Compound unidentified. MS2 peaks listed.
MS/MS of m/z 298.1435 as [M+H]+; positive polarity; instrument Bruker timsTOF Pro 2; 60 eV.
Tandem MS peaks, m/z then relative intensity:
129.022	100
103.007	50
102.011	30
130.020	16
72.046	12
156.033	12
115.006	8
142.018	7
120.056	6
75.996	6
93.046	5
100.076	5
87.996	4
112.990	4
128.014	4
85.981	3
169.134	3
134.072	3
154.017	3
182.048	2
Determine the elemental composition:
C13H20ClN5O
Does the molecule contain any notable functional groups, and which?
aniline nitrogen, urea, piperazine, pyrimidine, aryl chloride
Connectivity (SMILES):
CCN(CC)C(=O)N1CCN(c2ncncc2Cl)CC1
Best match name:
4-(5-chloropyrimidin-4-yl)-N,N-diethylpiperazine-1-carboxamide
